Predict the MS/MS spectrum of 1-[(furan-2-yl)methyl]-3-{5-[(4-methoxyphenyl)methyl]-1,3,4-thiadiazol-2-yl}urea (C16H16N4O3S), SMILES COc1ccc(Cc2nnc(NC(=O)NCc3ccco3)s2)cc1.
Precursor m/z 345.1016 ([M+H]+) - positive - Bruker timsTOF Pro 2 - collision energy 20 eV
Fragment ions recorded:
81.034:18[C5H5O+] 114.013:17[C3H4N3S+] 121.065:3[C8H9O+] 222.070:100[C10H12N3OS+] 248.049:36[C11H10N3O2S+] 277.076:2[C12H13N4O2S+] 345.103:76[C16H17N4O3S+]
